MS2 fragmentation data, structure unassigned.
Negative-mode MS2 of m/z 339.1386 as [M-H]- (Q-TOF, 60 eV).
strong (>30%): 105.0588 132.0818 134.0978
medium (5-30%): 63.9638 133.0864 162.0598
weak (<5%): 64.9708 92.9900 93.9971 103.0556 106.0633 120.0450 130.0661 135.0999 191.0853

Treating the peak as [M-H]- leaves a neutral of 339.1386 + 1.0073 = 340.1459 Da.
Exam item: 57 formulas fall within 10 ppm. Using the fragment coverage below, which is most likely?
C16H24N2O4S +0.6 ppm, 99%
C15H22FN4O2P -1.7 ppm, 95%
C10H25N6O3PS +3.6 ppm, 100%
C12H23F2N4O3P -5.0 ppm, 96%
C9H21FN8O3S +5.1 ppm, 100%
Equal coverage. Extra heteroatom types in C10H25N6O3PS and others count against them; C16H24N2O4S stands (+0.6 ppm, RDBE 6).
Subformula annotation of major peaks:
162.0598 C6H12NO2S-, loss of C10H11NO2
134.0978 C9H12N-, loss of C7H11NO4S
132.0818 C9H10N-, loss of C7H13NO4S
105.0588 C7H7N-, loss of C9H16NO4S
63.9638 O2S-, loss of C16H23N2O2
Which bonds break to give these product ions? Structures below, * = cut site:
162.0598 *S(=O)(=O)N1CCCCCC1
134.0978 *CCc1cccc(N(*)C)c1
132.0818 *CCc1cccc(N(*)C)c1
105.0588 *c1cccc(N(*)C)c1
ID: CN(c1cccc(CCC(=O)O)c1)S(=O)(=O)N1CCCCCC1  FORMULA: C16H24N2O4S
